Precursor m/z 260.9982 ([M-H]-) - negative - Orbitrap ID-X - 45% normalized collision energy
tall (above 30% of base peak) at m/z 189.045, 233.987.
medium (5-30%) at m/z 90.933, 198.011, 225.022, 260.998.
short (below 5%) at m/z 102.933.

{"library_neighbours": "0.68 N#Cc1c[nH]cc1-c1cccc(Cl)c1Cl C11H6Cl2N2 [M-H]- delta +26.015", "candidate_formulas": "C7H9ClF2O6 (-0.4 ppm), C5H12Cl2N4O2S (-1.2 ppm), C8H13ClF2OS2 (-3.7 ppm), C13H8Cl2N2 (-3.7 ppm), C8H10ClF3O2S (+4.8 ppm); 23 CHNOPSFCl formulas within 5 ppm", "formula": "C13H8Cl2N2", "precursor_ion": "C13H7Cl2N2-", "fragments": "233.987 C12H6Cl2N-, 225.022 C13H6ClN2-, 198.011 C12H5ClN-, 189.045 C13H5N2-", "smiles": "N#CC(=Cc1ccc[nH]1)c1ccc(Cl)c(Cl)c1", "name": "ANI-7"}
